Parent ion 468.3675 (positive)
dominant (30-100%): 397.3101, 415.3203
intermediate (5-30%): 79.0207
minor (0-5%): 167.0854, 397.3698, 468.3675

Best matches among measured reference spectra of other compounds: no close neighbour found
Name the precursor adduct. [M+NH4]+
Neutral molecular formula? C27H46O5
Identify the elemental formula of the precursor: C27H50NO5+
Assign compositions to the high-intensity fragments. 415.3203 C27H43O3+, 397.3101 C27H41O2+
How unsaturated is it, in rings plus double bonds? 5
Translate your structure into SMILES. CCC1C(O)C2C(CC(O)C3(C)C(C(C)CC(C)C(=O)O)CCC23)C2(C)CCC(O)CC12
MS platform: Orbitrap ID-X
CE: NCE 15%
